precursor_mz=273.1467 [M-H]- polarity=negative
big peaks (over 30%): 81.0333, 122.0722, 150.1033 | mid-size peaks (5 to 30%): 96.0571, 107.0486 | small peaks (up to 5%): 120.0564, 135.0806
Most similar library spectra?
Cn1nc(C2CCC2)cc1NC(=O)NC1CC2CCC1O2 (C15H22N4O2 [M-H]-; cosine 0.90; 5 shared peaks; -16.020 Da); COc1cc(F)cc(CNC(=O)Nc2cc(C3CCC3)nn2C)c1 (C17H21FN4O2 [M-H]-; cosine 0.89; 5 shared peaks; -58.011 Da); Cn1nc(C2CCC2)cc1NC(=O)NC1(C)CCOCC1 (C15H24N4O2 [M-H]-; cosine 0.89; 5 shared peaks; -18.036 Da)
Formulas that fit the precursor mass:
C13H18N6O (-0.8 ppm), C13H26N2S2 (+0.9 ppm), C15H21F3O (-1.7 ppm), C10H19FN6O2 (-5.0 ppm), C15H24F2S (-9.9 ppm); 14 CHNOPSFCl formulas within 10 ppm
Write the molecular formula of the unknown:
C13H18N6O
Main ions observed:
150.1033 C8H12N3-, 122.0722 C6H8N3-, 120.0564 C6H6N3-, 96.0571 C4H6N3-
Substructure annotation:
urea; pyrazole
Predicted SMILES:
Cn1ccc(NC(=O)Nc2cc(C3CCC3)nn2C)n1
MS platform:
Bruker timsTOF Pro 2
CE:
40 eV
Collision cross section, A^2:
188.8
